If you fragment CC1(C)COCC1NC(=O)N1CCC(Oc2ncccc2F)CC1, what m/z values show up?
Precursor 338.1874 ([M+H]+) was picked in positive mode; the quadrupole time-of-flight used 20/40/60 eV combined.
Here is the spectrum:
small peaks, 0-5%: 67.055 [C5H7+] | mid-size peaks, 5-30%: 110.061	114.035 [C5H5FNO+]	338.188 [C17H25FN3O3+] | big peaks, 30-100%: 84.082 [C5H10N+]	225.160 [C12H21N2O2+]
